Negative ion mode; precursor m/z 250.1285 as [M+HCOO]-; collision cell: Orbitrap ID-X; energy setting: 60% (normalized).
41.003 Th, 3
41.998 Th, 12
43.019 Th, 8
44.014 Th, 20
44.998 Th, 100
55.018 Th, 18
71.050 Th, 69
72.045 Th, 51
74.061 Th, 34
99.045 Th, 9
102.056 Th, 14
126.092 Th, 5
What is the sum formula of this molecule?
C9H19NO4
Identify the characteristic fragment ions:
41.998 = cyanate
Superclass/class:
Fatty Acyls / Fatty amides
Anyone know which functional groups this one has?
amide, alcohol
What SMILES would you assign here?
O=C(NCCCO)C(O)C(C)(C)CO
